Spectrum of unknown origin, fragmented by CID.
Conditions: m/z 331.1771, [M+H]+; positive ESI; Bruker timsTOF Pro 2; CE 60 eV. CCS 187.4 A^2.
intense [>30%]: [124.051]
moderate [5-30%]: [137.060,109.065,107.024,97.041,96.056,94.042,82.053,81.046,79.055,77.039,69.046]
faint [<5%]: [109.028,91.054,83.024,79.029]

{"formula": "C17H22N4O3", "name": "8-methoxy-2,2-dimethyl-N-(1-methyl-1H-pyrazol-4-yl)-2,3,4,5-tetrahydro-1,4-benzoxazepine-4-carboxamide", "smiles": "COc1ccc2c(c1)OC(C)(C)CN(C(=O)Nc1cnn(C)c1)C2"}
